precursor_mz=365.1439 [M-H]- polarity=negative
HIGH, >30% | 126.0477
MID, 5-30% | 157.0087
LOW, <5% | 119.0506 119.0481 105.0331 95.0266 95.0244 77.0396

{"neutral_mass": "366.1503", "formula": "C17H20F2N4O3", "fragments": "126.0477 C5H5FN3-", "rdbe": "9", "groups": "urea, benzene ring, pyrazole", "smiles": "Cn1cc(NC(=O)NCC2(c3ccccc3)COCCO2)c(C(F)F)n1", "instrument": "Bruker timsTOF Pro 2", "collision_energy": "60 eV", "ccs": "189.7"}
